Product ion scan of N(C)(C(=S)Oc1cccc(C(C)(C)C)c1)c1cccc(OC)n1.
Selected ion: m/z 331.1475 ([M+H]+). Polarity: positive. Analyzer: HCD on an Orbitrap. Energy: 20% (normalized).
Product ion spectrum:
181.0430 100 C8H9N2OS+
190.1226 55
165.0658 33
331.1473 18 C18H23N2O2S+
126.0548 6
151.1117 5 C10H15O+
161.1073 3
